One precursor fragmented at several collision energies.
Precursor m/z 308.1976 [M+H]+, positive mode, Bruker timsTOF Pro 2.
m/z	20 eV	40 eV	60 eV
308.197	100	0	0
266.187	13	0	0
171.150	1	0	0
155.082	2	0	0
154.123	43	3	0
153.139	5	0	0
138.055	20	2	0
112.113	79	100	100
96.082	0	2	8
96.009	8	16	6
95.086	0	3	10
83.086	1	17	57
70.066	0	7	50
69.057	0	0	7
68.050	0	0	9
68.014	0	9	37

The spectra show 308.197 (C16H26N3O3+) as the strongest signal at low energy, with 112.113 (C7H14N+) taking its place at high energy.
Q: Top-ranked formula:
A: C16H25N3O3
Q: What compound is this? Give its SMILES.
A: O=C(NC1CCN(C(C)=O)CC1(C)C)c1conc1C(C)C
